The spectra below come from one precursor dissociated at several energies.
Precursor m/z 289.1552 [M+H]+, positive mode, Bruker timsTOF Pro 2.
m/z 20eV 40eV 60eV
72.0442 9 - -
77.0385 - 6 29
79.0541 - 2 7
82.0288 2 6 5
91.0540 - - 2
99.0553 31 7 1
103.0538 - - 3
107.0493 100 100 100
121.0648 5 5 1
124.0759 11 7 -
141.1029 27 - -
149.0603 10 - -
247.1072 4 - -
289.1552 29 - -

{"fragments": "141.1029 C7H13N2O+; 124.0759 C7H10NO+; 107.0493 C7H7O+; 99.0553 C4H7N2O+; 77.0385 C6H5+", "formula": "C16H20N2O3", "smiles": "CC(C)c1cc(CNC(=O)CCc2ccc(O)cc2)on1"}
